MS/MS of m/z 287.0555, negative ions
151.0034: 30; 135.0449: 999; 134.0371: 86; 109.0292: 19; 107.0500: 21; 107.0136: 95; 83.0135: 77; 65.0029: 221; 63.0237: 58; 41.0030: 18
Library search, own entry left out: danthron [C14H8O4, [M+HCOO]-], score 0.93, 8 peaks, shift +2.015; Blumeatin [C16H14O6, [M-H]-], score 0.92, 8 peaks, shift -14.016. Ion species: [M-H]-. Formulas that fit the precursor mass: C10H19Cl2FN2S (-0.8 ppm), C15H12O6 (-2.1 ppm), C7H14ClFN4O5 (-3.1 ppm), C8H12N6O4S (-4.5 ppm); 26 CHNOPSFCl formulas within 5 ppm. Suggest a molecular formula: C15H12O6. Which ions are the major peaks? 151.0034 C7H3O4-, 135.0449 C8H7O2-, 134.0371 C8H6O2-, 107.0136 C6H3O2-, 63.0237 C5H3-. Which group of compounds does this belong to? Flavonoids / Flavans. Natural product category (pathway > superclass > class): Shikimates and Phenylpropanoids > Flavonoids > Flavanones. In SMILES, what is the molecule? O=C1CC(c2ccc(O)c(O)c2)Oc2cc(O)cc(O)c21. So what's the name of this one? Eriodictyol. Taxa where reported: Vicia faba, Arachis hypogaea, Xerochrysum bracteatum and 79 more. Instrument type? Orbitrap ID-X. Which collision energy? 60% (normalized).
